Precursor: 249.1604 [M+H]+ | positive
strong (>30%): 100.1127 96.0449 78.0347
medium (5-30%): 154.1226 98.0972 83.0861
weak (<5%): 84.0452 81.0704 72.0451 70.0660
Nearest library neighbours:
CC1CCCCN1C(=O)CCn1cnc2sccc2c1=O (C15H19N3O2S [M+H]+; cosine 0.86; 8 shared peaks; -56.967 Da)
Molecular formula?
C14H20N2O2
Fragment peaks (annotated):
100.1127 C6H14N+; 98.0972 C6H12N+; 96.0449 C5H6NO+; 83.0861 C6H11+; 78.0347 C5H4N+
Structure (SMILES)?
CC1CCCCN1C(=O)CCn1ccccc1=O
Which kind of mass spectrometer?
Bruker timsTOF Pro 2
Energy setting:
60 eV
CCS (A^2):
156.3
